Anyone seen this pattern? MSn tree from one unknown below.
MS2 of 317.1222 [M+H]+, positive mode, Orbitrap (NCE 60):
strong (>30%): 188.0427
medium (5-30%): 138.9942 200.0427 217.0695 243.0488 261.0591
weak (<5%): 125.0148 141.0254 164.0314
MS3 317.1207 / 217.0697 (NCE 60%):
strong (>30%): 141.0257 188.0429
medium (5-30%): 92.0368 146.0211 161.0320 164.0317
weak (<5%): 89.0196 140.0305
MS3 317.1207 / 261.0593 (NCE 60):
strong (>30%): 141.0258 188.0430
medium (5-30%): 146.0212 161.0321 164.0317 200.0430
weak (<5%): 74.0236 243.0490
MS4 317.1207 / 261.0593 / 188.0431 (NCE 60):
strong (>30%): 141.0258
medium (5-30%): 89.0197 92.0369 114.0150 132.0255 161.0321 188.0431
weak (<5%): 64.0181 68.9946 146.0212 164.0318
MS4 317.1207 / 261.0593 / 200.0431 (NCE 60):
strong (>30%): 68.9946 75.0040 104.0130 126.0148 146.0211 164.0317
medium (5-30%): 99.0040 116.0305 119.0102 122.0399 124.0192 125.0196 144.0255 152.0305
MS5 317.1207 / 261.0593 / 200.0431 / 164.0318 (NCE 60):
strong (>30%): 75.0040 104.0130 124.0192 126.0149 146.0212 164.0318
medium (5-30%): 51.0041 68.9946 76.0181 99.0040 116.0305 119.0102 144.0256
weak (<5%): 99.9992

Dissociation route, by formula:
C13H16F3N4O2+, minus C5H8O2 gives C8H8F3N4+
C13H16F3N4O2+, minus C4H8 gives C9H8F3N4O2+, minus C2H3NO2 gives C7H5F3N3+
C13H16F3N4O2+, minus C4H8 gives C9H8F3N4O2+, minus CH3NO2 gives C8H5F3N3+
Q: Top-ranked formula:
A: C13H15F3N4O2
Q: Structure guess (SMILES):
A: CC(C)(C)OC(=O)NCc1nnc2cc(C(F)(F)F)ccn12
